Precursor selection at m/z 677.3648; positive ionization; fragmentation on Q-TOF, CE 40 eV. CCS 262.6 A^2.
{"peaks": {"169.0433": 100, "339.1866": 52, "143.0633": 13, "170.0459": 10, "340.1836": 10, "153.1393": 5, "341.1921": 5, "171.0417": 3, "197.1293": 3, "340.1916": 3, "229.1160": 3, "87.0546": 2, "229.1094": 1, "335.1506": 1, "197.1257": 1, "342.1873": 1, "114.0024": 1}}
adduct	[2M+H]+
neutral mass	338.1776
formula	C16H26N4O2S
smiles	CCNc1nc(C)c(C(=O)NCCNC(=O)CC2CCCC2)s1
